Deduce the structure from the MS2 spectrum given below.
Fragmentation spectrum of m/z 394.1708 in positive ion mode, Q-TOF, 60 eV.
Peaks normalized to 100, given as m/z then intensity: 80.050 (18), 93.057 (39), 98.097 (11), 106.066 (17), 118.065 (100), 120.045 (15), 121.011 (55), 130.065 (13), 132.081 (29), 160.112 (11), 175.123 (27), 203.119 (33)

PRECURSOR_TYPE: [M+H]+
Formula: C21H23N5OS
Structure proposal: O=C(NCc1nnc(-c2ccccc2)s1)N1CCCCCC1c1ccncc1
Can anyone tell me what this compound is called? N-[(5-phenyl-1,3,4-thiadiazol-2-yl)methyl]-2-(pyridin-4-yl)azepane-1-carboxamide
